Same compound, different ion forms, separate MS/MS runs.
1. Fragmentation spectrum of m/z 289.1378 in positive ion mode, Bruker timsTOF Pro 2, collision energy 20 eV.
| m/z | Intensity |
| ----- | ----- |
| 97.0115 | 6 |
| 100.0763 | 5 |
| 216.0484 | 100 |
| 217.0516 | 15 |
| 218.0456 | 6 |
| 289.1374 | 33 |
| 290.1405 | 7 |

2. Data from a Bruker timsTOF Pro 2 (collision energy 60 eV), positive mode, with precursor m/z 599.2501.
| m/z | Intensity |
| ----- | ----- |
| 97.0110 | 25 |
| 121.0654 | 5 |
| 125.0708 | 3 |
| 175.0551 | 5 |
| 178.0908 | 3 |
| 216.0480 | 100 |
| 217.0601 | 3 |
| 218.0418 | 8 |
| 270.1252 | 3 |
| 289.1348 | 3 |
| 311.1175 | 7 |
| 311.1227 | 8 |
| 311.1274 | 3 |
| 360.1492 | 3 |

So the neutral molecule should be 288.1305 from 289.1378 as [M+H]+; 288.1304 from 599.2501 as [2M+Na]+.
Question: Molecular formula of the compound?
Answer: C16H20N2OS
Question: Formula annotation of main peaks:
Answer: from the [2M+Na]+ precursor, 216.0480 C12H10NOS+; 97.0110 C5H5S+
Question: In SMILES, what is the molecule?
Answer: c1cc(NCc2cccs2)ccc1C(=O)N(CC)CC
